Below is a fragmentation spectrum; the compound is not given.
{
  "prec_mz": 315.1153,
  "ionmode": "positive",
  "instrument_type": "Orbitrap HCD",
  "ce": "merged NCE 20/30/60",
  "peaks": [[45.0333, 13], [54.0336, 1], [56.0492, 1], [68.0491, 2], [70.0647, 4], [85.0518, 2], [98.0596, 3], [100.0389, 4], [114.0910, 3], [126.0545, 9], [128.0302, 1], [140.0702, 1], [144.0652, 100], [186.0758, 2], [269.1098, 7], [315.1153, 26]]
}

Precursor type [M+H]+; M(neutral) = 315.1153 - 1.0073 = 314.1080 Da.
Mass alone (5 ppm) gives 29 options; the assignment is C14H16F2N2O4, error +0.7 ppm, RDBE 7.
Identify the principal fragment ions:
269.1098 C13H15F2N2O2+, loss of formic acid (or H2O + CO) (CH2O2)
144.0652 C6H10NO3+, loss of C8H7F2NO
126.0545 C6H8NO2+, loss of C8H9F2NO2
114.0910 C6H12NO+, loss of C8H5F2NO3
100.0389 C4H6NO2+, loss of C10H11F2NO2
70.0647 C4H8N+, loss of C10H9F2NO4
45.0333 C2H5O+, loss of C12H12F2N2O3
Parts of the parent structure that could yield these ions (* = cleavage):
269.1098 *C(CC(=O)Nc1ccc(F)cc1F)N1CCOCC1
144.0652 *C(C(=O)O)N1CCOCC1
126.0545 *C(=O)C(*)N1CCOCC1
114.0910 *CC(*)N1CCOCC1
Confirmed: O=C(CC(C(=O)O)N1CCOCC1)Nc1ccc(F)cc1F (C14H16F2N2O4).
